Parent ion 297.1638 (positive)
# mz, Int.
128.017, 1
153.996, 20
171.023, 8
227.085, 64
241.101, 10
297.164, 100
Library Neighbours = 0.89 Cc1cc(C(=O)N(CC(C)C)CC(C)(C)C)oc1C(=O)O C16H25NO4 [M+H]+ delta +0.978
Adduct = [M+H]+
Candidate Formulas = C8H24N8S2 (0.0 ppm), C15H24N2O2S (+2.3 ppm), C14H29ClO2S (-3.9 ppm), C10H25ClN6S (+5.2 ppm), C8H21FN8OS (+7.5 ppm); 23 CHNOPSFCl formulas within 10 ppm
Formula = C15H24N2O2S
Precursor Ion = C15H25N2O2S+
Rdbe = 5
Smiles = CC(C)CN(CC(C)(C)C)C(=O)c1ccc(C(N)=O)s1
Instrument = Bruker timsTOF Pro 2
Collision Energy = 20 eV
Ccs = 173.1
